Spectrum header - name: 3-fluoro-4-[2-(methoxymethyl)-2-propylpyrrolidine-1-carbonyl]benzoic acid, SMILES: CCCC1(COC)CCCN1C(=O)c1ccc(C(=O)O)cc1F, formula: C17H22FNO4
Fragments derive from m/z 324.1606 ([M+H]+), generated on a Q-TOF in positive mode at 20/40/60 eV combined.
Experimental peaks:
+++, over 30%: m/z 292.135 [C16H19FNO3+]	167.015 [C8H4FO3+]
++, 5 to 30%: m/z 324.161 [C17H23FNO4+]	196.041 [C9H7FNO3+]	184.041 [C8H7FNO3+]	139.019 [C7H4FO2+]	109.102 [C8H13+]	83.029	67.054 [C5H7+]
+, up to 5%: m/z 81.070 [C6H9+]
